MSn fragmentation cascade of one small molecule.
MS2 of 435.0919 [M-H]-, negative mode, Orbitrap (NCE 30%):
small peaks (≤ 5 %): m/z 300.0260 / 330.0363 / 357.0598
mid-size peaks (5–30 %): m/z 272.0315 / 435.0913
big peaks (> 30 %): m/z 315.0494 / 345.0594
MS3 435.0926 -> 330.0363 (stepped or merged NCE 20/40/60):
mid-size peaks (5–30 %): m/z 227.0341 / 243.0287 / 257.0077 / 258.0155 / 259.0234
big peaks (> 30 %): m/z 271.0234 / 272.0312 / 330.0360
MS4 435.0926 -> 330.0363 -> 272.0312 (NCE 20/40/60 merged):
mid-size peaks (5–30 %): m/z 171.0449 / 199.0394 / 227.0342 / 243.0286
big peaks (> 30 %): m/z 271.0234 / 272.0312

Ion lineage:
C20H19O11- -(C4H9O3)-> C16H10O8- -(C2H2O2)-> C14H8O6-
What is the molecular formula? C20H20O11. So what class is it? Organoheterocyclic compounds > Benzopyrans > 1-benzopyrans. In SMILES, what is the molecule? c12oc3cc(O)c(C4OC(CO)C(O)C(O)C4O)c(O)c3c(=O)c1ccc(O)c2OC. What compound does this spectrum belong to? Irisxanthone.
